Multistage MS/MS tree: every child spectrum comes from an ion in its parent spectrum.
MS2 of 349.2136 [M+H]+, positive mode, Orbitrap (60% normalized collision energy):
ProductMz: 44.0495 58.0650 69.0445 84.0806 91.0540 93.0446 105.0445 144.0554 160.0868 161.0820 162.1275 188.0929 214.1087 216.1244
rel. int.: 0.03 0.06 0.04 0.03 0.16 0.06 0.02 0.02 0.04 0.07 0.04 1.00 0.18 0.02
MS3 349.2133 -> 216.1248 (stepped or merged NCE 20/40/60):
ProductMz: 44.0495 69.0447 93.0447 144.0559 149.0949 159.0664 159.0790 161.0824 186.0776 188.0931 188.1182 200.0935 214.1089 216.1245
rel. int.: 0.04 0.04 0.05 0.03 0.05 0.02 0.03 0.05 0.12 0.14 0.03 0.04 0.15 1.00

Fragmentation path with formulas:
C20H25N6+ -(C9H11N)-> C11H14N5+
{"formula": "C20H24N6", "smiles": "c1ccc(CCCN2CCN(c3cc(-n4cccn4)ncn3)CC2)cc1"}
